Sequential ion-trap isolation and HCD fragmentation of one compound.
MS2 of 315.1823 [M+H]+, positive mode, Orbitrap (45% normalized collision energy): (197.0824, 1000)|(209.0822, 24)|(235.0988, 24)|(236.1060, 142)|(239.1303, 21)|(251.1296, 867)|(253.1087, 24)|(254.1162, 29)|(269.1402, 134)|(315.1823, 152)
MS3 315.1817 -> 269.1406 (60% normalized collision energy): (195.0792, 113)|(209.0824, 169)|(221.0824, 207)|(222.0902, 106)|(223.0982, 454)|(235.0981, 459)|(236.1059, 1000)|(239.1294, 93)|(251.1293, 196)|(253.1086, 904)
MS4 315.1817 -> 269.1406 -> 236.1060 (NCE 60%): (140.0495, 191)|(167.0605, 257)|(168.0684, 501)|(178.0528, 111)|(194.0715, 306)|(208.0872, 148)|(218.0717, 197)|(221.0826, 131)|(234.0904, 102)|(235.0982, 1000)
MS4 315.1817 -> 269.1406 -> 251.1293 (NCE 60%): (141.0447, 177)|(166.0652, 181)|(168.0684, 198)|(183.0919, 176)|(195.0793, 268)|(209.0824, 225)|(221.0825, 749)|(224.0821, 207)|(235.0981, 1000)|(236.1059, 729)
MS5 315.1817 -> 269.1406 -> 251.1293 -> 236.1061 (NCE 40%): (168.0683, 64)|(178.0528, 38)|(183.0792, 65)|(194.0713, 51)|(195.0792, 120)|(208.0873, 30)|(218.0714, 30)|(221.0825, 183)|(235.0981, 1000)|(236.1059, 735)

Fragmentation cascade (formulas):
C17H23N4O2+ -(C2H6O)-> C15H17N4O+ -(CH5O)-> C14H12N4+
C17H23N4O2+ -(C2H6O)-> C15H17N4O+ -(H2O)-> C15H15N4+ -(CH3)-> C14H12N4+
Question: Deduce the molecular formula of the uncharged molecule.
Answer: C17H22N4O2
Question: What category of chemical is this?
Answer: Quinolines and derivatives / Imidazoquinolines
Question: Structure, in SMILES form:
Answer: CCOCc1nc2c(N)nc3ccccc3c2n1CC(C)(C)O
Question: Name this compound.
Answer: 1-[2-(ethoxymethyl)-4-imino-5H-imidazo[4,5-c]quinolin-1-yl]-2-methylpropan-2-ol
